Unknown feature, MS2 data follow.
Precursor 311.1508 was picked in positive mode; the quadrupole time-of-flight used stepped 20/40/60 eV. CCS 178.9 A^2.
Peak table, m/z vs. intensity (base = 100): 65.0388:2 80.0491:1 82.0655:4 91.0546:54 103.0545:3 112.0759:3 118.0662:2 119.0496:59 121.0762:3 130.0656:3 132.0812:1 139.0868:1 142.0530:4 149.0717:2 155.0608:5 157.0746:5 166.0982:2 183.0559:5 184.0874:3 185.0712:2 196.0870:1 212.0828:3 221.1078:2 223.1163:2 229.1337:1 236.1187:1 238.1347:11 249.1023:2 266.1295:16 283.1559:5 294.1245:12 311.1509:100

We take [M+H]+, so the intact neutral weighs 311.1508 - 1.0073 = 310.1435 Da.
My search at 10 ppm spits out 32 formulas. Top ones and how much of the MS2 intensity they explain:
C17H18N4O2 +1.8 ppm, 96%
C12H19ClN8 +4.5 ppm, 71%
C10H15FN10O +6.7 ppm, 81%
Record: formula C17H18N4O2; mass accuracy +1.8 ppm; RDBE 11; chosen by fragment support.
Fragments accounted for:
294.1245 C17H16N3O2+, loss of ammonia (H3N)
283.1559 C16H19N4O+, loss of carbon monoxide (CO)
266.1295 C16H16N3O+, loss of formamide (or NH3 + CO) (CH3NO)
238.1347 C15H16N3+, loss of C2H3NO2
183.0559 C11H7N2O+, loss of C6H12N2O
155.0608 C10H7N2+, loss of C7H12N2O2
91.0546 C7H7+, loss of C10H12N4O2
Rough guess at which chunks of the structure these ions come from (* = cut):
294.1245 *C(=O)C1CCN(c2oc(-c3ccc(C)cc3)nc2C#N)CC1
266.1295 *C1CCN(c2oc(-c3ccc(C)cc3)nc2C#N)CC1
183.0559 *c1oc(-c2ccc(C)cc2)nc1C#N
91.0546 *c1ccc(C)cc1
Match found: C17H18N4O2 / Cc1ccc(-c2nc(C#N)c(N3CCC(C(N)=O)CC3)o2)cc1
